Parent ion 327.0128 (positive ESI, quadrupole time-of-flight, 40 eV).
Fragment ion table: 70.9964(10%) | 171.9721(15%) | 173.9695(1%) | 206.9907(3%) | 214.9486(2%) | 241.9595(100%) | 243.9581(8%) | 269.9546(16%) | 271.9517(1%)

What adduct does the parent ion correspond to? [M+H]+
Precursor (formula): C14H13Cl2N2OS+
Which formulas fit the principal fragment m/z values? 269.9546 C11H6Cl2NOS+, 241.9595 C10H6Cl2NS+
Fragment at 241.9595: C10H6Cl2NS+
If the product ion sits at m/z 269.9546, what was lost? C3H7N
Which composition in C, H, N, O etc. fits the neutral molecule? C14H12Cl2N2OS
Double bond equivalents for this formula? 9
Detected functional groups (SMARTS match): amide; benzene ring; thiazole; aryl chloride
Best-matching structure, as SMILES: O=C(Cc1csc(-c2ccc(Cl)cc2Cl)n1)NC1CC1
